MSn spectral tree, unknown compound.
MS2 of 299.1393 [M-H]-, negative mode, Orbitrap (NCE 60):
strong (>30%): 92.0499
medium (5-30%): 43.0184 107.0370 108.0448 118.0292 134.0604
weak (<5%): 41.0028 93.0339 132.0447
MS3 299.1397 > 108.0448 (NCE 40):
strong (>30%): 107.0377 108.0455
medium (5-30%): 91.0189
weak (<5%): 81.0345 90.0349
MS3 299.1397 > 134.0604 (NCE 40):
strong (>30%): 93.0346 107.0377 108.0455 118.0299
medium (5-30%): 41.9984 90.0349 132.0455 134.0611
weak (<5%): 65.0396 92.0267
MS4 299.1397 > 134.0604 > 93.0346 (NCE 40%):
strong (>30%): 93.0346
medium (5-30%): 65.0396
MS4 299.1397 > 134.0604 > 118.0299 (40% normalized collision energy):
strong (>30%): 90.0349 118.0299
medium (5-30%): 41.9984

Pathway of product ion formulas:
C17H19N2O3- -(C11H13NO2)-> C6H6NO-
C17H19N2O3- -(C9H11NO2)-> C8H8NO- -(C2H3N)-> C6H5O-
C17H19N2O3- -(C9H11NO2)-> C8H8NO- -(CH4)-> C7H4NO-
Question: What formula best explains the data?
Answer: C17H20N2O3
Question: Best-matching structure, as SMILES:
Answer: c1cccc(NC(=O)Nc2ccccc2OCCOCC)c1
